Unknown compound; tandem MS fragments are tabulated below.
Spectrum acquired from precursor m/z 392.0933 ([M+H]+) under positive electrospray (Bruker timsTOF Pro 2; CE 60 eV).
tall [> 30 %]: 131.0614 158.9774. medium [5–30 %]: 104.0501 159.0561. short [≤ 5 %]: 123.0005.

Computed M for [M+H]+: 392.0933 - 1.0073 = 391.0860
Note: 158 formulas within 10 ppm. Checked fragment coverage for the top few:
C12H19Cl2N9S -0.2 ppm, 100%
C14H16ClF2N5O4 +0.3 ppm, 100%
C19H19Cl2N3O2 +1.5 ppm, 100%
C12H12F3N7O5 +2.1 ppm, 100%
C18H13N7O2S +2.2 ppm, 100%
Equally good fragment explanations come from C19H19Cl2N3O2 and C12H19Cl2N9S. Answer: C19H19Cl2N3O2, with +1.5 ppm error and RDBE 11.
Can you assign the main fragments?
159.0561 C9H7N2O+, loss of C10H13Cl2NO
158.9774 C7H5Cl2+, loss of C12H15N3O2
Result: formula C19H19Cl2N3O2, SMILES [nH]1cc(CC(=O)N(CCCO)Cc2ccc(Cl)c(Cl)c2)c2cccnc12
